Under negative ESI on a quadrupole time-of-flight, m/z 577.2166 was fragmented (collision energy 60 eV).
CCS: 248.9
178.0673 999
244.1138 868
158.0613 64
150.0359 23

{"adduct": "[2M-H]-", "formula": "C16H16FNO3", "precursor_ion": "C32H31F2N2O6-", "fragments": "244.1138 C15H15FNO-; 178.0673 C10H9FNO-; 158.0613 C10H8NO-", "smiles": "C(=O)(O)Cc1ccc(NC(=O)C2CC3C=CC2C3)cc1F", "name": "2-(4-{bicyclo[2.2.1]hept-5-ene-2-amido}-2-fluorophenyl)acetic acid"}
